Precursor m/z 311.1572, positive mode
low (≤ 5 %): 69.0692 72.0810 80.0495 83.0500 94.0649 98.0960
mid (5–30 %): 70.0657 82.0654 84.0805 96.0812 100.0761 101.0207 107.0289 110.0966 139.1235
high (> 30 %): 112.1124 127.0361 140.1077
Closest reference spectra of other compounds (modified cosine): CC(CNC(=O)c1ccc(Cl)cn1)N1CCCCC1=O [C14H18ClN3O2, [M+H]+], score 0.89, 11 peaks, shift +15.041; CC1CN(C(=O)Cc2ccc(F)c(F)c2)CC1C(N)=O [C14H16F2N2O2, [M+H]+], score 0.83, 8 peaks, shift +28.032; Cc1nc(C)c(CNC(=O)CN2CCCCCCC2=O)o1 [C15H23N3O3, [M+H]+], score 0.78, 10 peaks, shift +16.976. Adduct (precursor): [M+H]+. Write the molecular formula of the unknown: C16H20F2N2O2. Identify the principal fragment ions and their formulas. 140.1077 C8H14NO+, 127.0361 C7H5F2+, 112.1124 C7H14N+, 96.0812 C6H10N+, 82.0654 C5H8N+. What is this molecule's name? 2-(2,3-difluorophenyl)-N-[2-(2-oxopiperidin-1-yl)propyl]acetamide. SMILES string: C1CCC(=O)N(C(C)CNC(=O)Cc2cccc(F)c2F)C1. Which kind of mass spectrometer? Bruker timsTOF Pro 2. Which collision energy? 60 eV. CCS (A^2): 169.0.
